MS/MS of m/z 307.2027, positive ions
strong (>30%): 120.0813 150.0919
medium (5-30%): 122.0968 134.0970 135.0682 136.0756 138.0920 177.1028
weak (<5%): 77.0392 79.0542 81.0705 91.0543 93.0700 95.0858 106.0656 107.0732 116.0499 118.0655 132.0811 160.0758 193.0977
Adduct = [M+H]+
Formula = C17H26N2O3
Smiles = COc1nc(C)cc(C)c1CNC(=O)CC1(O)CCCCC1
Instrument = Bruker timsTOF Pro 2
Collision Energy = 40 eV
Ccs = 174.8
